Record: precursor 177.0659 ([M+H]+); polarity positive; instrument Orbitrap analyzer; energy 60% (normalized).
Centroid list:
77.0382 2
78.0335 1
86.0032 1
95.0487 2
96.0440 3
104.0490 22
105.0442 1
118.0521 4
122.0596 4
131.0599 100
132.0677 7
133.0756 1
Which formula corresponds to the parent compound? C9H8N2O2. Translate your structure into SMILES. O=C(O)Cc1c[nH]c2ncccc12.
